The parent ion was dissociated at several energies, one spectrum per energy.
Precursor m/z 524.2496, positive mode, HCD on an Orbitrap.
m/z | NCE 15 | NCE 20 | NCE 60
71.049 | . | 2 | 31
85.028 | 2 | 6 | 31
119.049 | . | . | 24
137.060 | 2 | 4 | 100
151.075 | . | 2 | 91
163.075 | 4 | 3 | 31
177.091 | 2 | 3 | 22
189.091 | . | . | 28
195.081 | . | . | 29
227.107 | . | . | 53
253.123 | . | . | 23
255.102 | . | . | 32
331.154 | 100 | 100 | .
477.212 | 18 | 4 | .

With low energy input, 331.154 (C19H23O5+) is the prominent product ion; with high energy input, 137.060 (C8H9O2+) is.
Q: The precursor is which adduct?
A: [M+NH4]+
Q: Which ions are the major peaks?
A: 477.212 C25H33O9+, 331.154 C19H23O5+, 255.102 C16H15O3+, 253.123 C17H17O2+, 189.091 C12H13O2+, 177.091 C11H13O2+, 163.075 C10H11O2+, 151.075 C9H11O2+
Q: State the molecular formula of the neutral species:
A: C26H34O10
Q: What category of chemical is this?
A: Phenylpropanoids and polyketides / 2-arylbenzofuran flavonoids
Q: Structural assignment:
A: OCC1c2cc(CCCO)cc(OC)c2OC1c1ccc(OC2OC(C)C(O)C(O)C2O)c(OC)c1
Q: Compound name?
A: Icariside E4
Q: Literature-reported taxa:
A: Acer truncatum, Acer saccharum
